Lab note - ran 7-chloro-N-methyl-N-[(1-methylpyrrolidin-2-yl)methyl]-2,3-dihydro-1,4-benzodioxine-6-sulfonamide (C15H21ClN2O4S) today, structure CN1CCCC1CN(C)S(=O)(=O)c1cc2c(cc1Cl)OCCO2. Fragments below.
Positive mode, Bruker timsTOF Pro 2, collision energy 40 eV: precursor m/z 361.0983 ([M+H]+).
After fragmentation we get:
70.0660:52 84.0815:92 96.0814:41 98.0970:999 361.0991:22
